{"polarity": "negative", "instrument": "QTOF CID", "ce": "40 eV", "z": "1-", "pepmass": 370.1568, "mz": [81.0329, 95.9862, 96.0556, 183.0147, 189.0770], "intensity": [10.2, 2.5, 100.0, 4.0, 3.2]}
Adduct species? [M+Cl]-. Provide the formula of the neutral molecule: C15H22FN7O. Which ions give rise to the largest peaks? 189.0770 C9H9N4O-; 96.0556 C4H6N3-. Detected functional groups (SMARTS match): tertiary amine, urea, pyrrolidine, imidazole, pyrazole. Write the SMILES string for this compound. Cn1ccnc1CN1CC(F)CC1CNC(=O)Nc1ccnn1C.
